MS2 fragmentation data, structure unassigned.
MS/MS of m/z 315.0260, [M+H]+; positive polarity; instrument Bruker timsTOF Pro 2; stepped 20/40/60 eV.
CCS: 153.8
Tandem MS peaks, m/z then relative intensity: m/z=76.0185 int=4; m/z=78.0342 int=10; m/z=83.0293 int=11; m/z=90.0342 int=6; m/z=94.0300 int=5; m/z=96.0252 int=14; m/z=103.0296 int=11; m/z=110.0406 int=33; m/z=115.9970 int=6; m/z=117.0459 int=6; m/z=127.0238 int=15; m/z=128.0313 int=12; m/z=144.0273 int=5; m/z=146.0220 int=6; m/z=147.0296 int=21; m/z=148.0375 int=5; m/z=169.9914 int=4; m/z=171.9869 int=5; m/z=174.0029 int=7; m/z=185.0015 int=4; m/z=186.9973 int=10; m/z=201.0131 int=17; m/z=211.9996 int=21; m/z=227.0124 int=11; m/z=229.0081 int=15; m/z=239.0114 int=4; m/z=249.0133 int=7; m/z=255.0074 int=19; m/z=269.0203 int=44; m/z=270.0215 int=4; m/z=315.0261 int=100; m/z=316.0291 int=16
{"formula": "C9H9F3N2O5S", "smiles": "OC(CNS(=O)(=O)c1cccnc1C(F)(F)F)C(=O)O", "name": "(2S)-2-hydroxy-3-[2-(trifluoromethyl)pyridine-3-sulfonamido]propanoic acid"}
